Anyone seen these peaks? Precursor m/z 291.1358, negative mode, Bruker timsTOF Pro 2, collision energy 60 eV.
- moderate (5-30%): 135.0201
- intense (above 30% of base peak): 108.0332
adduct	[M-H]-
formula	C15H20N2O4
smiles	O=C(Nc1ccc(OC2CCCC2)nc1)C1(O)CCOC1
